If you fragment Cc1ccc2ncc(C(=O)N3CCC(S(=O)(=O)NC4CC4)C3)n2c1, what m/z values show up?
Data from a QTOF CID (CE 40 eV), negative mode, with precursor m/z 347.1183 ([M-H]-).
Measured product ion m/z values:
TALL, over 30%: m/z 120.012 131.061
MEDIUM, 5 to 30%: m/z 63.962 64.970 228.113
SHORT, up to 5%: m/z 228.118
Ion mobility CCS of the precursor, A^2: 189.5
